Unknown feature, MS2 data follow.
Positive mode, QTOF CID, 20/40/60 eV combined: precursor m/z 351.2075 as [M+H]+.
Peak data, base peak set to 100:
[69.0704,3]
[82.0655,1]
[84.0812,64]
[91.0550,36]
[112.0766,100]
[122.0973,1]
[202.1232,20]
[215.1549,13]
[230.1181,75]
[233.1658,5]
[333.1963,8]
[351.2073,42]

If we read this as [M+H]+, the neutral should be 351.2075 - 1.0073 = 350.2002 Da.
formula_candidates=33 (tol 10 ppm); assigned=C22H26N2O2; error=+2.3 ppm; rdbe=11
Candidate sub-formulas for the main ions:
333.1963 C22H25N2O+, loss of water (H2O)
233.1658 C14H21N2O+, loss of C8H6O
230.1181 C14H16NO2+, loss of C8H11N
215.1549 C14H19N2+, loss of C8H8O2
202.1232 C13H16NO+, loss of C9H11NO
112.0766 C6H10NO+, loss of C16H17NO
91.0550 C7H7+, loss of C15H20N2O2; benzyl/tropylium
84.0812 C5H10N+, loss of C17H17NO2; tetrahydropyridinium (piperidine type)
69.0704 C5H9+, loss of C17H18N2O2
Thus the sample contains N-(2,5-dimethylphenyl)-1-(2-phenylacetyl)piperidine-3-carboxamide (C22H26N2O2), drawn as Cc1ccc(C)c(NC(=O)C2CCCN(C(=O)Cc3ccccc3)C2)c1.
